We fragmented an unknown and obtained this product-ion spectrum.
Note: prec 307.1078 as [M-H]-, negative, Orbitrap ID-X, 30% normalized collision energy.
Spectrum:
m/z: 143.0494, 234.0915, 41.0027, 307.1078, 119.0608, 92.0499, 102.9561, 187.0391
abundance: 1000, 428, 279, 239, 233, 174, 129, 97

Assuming [M-H]-, what neutral mass results? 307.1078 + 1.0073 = 308.1151 Da.
Only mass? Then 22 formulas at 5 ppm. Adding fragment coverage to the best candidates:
C12H17N6O2P +0.1 ppm, 90%
C13H17ClN6O -0.5 ppm, 90%
C8H14F2N8O3 -2.0 ppm, 94%
C18H16N2O3 -3.3 ppm, 94%
C9H18FN6O3P -3.7 ppm, 94%
Tied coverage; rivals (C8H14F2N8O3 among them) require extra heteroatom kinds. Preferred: C18H16N2O3, -3.3 ppm, RDBE 12.
Which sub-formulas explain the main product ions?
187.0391 C11H7O3-, loss of C7H8N2
143.0494 C10H7O-, loss of C8H8N2O2
119.0608 C7H7N2-, loss of C11H8O3
92.0499 C6H6N-, loss of C12H9NO3
Assign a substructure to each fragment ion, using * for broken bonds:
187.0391 *c1ccc(-c2cccc(C(=O)O)c2)o1
143.0494 *c1cccc(-c2ccc(*)o2)c1
119.0608 *CNCc1cccnc1
92.0499 *Cc1cccnc1
Compound: O=C(O)c1cccc(-c2ccc(CNCc3cccnc3)o2)c1; Formula: C18H16N2O3
